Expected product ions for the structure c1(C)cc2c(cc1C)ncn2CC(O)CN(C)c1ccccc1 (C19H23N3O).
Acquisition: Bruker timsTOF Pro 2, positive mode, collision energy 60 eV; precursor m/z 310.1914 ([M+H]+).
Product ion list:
strong (>30%): 120.081 [C8H10N+]
medium (5-30%): 77.039 [C6H5+] 105.057 [C7H7N+] 104.050 [C7H6N+] 118.065 [C8H8N+] 103.055 [C8H7+] 91.054 [C7H7+]
weak (<5%): 130.066 [C9H8N+] 79.054 [C6H7+] 147.092 [C9H11N2+] 93.070 93.057 [C6H7N+] 159.092 [C10H11N2+] 107.072 [C7H9N+]
Ion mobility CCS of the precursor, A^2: 175.8
